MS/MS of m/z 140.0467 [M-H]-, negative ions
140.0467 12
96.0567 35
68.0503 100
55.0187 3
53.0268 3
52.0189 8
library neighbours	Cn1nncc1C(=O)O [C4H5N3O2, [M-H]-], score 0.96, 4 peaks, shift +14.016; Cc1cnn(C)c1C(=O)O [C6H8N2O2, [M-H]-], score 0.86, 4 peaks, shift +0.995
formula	C5H7N3O2
fragments	96.0567 C4H6N3-
smiles	Cc1nnn(C)c1C(=O)O
name	1,4-dimethyl-1-1,2,3-triazole-5-carboxylic acid
instrument	Orbitrap ID-X, MSn scans merged into one pseudo-MS2
collision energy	merged NCE 15/20/40/60
